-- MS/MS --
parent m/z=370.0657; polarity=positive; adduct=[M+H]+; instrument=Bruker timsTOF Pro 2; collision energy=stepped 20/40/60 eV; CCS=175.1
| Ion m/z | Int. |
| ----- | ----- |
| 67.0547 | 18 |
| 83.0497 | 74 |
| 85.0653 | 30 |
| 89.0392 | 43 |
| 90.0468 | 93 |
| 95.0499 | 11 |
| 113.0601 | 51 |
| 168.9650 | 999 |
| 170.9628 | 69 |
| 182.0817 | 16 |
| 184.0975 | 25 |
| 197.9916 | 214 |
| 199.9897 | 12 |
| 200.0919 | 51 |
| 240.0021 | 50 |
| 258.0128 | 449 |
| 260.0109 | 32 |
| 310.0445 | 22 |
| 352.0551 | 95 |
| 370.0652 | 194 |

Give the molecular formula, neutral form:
C16H20BrNO4
Write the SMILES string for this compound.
CC1CC(C(=O)N(CCC(=O)O)Cc2cccc(Br)c2)CO1
